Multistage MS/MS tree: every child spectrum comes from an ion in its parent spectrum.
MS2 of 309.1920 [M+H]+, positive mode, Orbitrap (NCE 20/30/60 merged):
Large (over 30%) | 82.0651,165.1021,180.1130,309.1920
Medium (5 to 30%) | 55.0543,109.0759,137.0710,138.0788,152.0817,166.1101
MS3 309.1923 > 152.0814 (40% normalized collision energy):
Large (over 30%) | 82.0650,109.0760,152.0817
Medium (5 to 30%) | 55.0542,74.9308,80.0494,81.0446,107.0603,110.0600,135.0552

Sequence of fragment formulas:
C15H25N4O3+ -(C8H15NO2)-> C7H10N3O+
- Molecular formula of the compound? C15H24N4O3
- Enter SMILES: CCNC(=O)N1CCCCC1c1nnc(C2CCOCC2)o1
